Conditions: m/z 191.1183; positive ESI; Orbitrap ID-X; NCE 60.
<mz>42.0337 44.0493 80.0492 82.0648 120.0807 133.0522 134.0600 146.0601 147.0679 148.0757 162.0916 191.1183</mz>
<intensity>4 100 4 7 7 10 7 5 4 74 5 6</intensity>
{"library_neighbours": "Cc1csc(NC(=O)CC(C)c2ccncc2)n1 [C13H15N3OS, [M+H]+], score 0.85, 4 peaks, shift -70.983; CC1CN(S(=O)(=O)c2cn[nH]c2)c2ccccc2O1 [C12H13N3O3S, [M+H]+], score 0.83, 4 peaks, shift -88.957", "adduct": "[M+H]+", "candidate_formulas": "C11H14N2O (+2.2 ppm), C8H15FN2O2 (-3.9 ppm)", "formula": "C11H14N2O", "fragments": "162.0916 C10H12NO+; 148.0757 C9H10NO+; 146.0601 C9H8NO+; 134.0600 C8H8NO+; 133.0522 C8H7NO+; 120.0807 C8H10N+; 82.0648 C5H8N+; 44.0493 C2H6N+", "class": "Lupin alkaloids / Cytisine and derivatives", "groups": "secondary amine; pyridine; piperidine", "smiles": "O=c1cccc2n1CC1CNCC2C1", "name": "Cytisine", "reported_from": "Laburnum anagyroides, Baptisia australis and 87 more"}
